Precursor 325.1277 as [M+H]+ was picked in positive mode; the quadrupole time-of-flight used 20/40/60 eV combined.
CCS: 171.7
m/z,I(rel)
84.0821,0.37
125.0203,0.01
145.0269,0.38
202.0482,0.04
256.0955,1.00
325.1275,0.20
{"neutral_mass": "324.1198", "precursor_ion": "C15H16F3N4O+", "fragments": "256.0955 C13H13F3NO+, 202.0482 C9H7F3NO+, 145.0269 C7H4F3+, 84.0821 C5H10N+", "formula": "C15H15F3N4O", "groups": "amide, benzene ring, piperidine, aryl fluoride", "smiles": "N1(C(=O)Cc2cc(F)c(F)cc2F)CCC(n2ccnn2)CC1"}
